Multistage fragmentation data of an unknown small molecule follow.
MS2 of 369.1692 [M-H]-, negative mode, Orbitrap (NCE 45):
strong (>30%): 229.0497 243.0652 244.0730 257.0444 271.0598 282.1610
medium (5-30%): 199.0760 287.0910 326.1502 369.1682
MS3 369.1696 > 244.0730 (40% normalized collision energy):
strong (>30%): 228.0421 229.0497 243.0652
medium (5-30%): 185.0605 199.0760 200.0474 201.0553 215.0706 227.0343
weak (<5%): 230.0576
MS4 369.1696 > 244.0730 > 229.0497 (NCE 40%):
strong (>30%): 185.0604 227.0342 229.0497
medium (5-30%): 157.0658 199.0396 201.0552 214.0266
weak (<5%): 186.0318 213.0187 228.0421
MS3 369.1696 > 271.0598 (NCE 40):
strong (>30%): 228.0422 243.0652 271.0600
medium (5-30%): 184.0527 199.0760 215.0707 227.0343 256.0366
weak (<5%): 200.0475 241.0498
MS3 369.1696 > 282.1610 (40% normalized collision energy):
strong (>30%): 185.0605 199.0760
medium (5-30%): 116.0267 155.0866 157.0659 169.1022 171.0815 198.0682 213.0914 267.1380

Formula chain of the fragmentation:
C22H25O5- -(C8H13O)-> C14H12O4- -(CH3)-> C13H9O4-
C22H25O5- -(C7H14)-> C15H11O5-
C22H25O5- -(C3H3O3)-> C19H22O2-
1. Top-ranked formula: C22H26O5
2. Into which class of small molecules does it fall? Organoheterocyclic compounds / Naphthofurans
3. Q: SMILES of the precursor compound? COC1=C(C)C(=O)c2c(cc(O)c3c2OC(C)C3(C)CCC=C(C)C)C1=O
4. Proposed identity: Furaquinocin C
